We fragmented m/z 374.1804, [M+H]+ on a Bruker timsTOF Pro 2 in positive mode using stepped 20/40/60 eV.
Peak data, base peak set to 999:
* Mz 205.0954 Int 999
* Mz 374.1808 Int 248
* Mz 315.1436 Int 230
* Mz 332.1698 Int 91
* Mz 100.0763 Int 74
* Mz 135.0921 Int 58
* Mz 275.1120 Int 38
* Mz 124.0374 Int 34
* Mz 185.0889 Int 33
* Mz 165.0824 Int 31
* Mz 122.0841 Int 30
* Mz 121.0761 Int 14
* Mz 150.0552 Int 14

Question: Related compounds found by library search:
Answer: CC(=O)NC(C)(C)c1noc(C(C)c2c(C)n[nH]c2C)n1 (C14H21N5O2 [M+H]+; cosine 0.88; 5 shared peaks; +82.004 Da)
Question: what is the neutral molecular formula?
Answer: C16H22F3N5O2
Question: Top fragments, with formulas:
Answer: 332.1698 C14H21F3N5O+, 315.1436 C14H18F3N4O+, 205.0954 C9H12F3N2+
Question: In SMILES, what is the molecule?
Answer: CC(=O)NC(C)(C)c1noc(C(C)c2c(C)nn(CC(F)(F)F)c2C)n1
